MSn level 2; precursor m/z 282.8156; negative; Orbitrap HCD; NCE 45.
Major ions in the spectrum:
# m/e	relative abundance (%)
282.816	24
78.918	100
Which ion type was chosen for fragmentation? [M-H]-. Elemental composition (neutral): C6H3Br2ClO. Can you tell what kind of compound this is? Benzenoids > Phenols. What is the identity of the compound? 2,4-Dibromo-6-chlorophenol. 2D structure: c1(Br)cc(Cl)c(O)c(Br)c1.
